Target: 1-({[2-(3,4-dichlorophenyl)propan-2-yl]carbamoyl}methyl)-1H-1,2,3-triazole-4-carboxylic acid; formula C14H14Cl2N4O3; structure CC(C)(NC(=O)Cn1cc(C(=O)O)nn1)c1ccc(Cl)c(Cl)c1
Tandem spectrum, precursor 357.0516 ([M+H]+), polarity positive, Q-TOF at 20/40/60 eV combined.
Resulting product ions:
187.0082   100
158.9770   89
339.0406   34
357.0509   32
97.0402   19
125.0354   11
153.0417   9
123.0006   5
Ion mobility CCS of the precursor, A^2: 182.2
